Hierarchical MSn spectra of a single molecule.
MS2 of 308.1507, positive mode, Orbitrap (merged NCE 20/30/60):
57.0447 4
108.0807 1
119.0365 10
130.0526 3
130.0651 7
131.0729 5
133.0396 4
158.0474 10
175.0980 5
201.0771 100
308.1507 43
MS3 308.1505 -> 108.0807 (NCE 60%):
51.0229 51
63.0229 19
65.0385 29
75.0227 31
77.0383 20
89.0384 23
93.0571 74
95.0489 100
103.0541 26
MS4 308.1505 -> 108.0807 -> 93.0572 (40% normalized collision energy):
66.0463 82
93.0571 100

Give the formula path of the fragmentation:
C17H18N5O+ -(C10H8N4O)-> C7H10N+ -(CH3)-> C6H7N+
Adduct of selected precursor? [M+H]+. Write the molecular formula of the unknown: C17H17N5O. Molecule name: DDX3-IN-1. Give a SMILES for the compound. O=C(Nc1ccc(-n2cc(C)nn2)cc1)Nc1ccccc1C.
